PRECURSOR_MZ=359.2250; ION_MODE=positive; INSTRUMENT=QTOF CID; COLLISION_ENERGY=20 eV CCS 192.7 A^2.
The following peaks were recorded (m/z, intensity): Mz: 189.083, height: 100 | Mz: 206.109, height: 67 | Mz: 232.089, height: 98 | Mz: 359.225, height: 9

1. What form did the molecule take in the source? [M+H]+
2. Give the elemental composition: C20H27FN4O
3. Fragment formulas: 232.089 C12H11FN3O+; 206.109 C11H13FN3+; 189.083 C11H10FN2+
4. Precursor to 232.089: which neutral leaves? C8H17N
5. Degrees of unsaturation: 9
6. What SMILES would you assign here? Cn1ccnc1C(NC(=O)NC1CCCCCCC1)c1cccc(F)c1
